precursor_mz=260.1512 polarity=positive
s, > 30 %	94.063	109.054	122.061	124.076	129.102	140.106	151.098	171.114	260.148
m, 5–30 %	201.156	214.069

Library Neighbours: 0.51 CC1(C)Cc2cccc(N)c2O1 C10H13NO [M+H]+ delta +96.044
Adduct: [M+H]+
Formula: C13H17N5O
Name: 3-{1-[(2-cyclopropyl-1,3-oxazol-5-yl)methyl]pyrrolidin-3-yl}-4H-1,2,4-triazole
Smiles: c1nnc(C2CCN(Cc3cnc(C4CC4)o3)C2)[nH]1
Instrument: Bruker timsTOF Pro 2
Collision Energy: stepped 20/40 eV
Ccs: 246.6
